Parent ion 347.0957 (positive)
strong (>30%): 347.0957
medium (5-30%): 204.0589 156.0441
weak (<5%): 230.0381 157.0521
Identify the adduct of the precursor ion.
[M+H]+
MONOISOTOPIC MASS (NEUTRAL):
346.0888
Candidate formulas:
C18H16ClFN2O2 (0.0 ppm), C9H17F6N2O3P (+0.9 ppm), C19H14N4OS (-1.2 ppm), C13H16ClF5N2O (+3.7 ppm), C10H14F4N4O5 (-4.6 ppm); 50 CHNOPSFCl formulas within 5 ppm
Empirical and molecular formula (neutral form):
C19H14N4OS
What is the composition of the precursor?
C19H15N4OS+
Note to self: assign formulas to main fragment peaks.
204.0589 C10H10N3S+, 156.0441 C10H6NO+
Which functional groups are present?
thioether, benzene ring, furan
Structural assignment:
c1(Cc2nnc3n2N=C(c2cc4ccccc4o2)CS3)ccccc1
Instrument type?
Orbitrap ID-X
CE:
NCE 20
